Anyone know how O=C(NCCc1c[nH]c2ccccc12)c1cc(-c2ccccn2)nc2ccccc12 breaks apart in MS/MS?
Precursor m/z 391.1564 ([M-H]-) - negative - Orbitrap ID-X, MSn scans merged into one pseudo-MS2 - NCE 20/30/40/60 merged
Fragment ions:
{"mz_array": [41.998,185.071,205.076,223.086,248.081,391.155], "intensity_array": [100,17,27,7,38,95]}
